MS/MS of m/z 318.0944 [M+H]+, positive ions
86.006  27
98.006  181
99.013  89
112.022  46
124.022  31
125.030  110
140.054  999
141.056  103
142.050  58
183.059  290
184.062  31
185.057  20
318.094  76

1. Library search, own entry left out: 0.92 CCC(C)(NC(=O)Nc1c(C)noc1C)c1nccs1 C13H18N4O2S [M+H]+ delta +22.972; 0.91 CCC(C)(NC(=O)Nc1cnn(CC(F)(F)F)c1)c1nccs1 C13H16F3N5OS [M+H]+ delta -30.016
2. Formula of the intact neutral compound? C12H19N3O3S2
3. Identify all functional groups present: sulfone, urea, thiazole
4. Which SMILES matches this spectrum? CCC(C)(NC(=O)N1CCS(=O)(=O)CC1)c1nccs1
5. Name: 1,1-dioxo-N-[2-(1,3-thiazol-2-yl)butan-2-yl]-1lambda6-thiomorpholine-4-carboxamide
6. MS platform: Bruker timsTOF Pro 2
7. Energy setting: 20/40/60 eV combined
8. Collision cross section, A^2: 165.6
